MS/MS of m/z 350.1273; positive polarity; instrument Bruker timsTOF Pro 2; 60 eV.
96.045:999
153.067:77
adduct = [M+H]+
neutral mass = 349.1193
candidate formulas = C11H23F3N3O2PS (-0.1 ppm), C17H20ClN3O3 (+2.0 ppm), C9H21F2N5O5S (-8.9 ppm); 81 CHNOPSFCl formulas within 10 ppm
formula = C17H20ClN3O3
precursor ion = C17H21ClN3O3+
fragments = 96.045 C5H6NO+
smiles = Cn1cc(CN2CCOC(c3ccc(Cl)cc3)C2)c(=O)n(C)c1=O
